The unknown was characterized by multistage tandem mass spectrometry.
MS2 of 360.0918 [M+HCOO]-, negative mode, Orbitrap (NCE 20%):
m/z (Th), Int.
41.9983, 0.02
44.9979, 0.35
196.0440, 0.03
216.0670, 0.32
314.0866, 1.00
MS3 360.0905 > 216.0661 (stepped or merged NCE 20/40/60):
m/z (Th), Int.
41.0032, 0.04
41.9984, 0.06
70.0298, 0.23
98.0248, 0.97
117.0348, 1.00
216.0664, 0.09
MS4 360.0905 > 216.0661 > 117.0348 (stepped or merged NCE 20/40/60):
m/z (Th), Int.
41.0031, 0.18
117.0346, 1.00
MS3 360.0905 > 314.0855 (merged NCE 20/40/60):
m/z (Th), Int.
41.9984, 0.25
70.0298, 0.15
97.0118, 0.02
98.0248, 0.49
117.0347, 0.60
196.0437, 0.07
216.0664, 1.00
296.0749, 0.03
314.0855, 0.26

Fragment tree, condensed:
C18H18NO5S- -(C6H8O2S)-> C12H10NO3- -(C4H5NO2)-> C8H5O-
C18H18NO5S- -(CH2O2)-> C17H16NO3S-
Formula: C17H17NO3S
Smiles: CC(O)(CNC(=O)c1cc2ccccc2o1)Cc1ccsc1
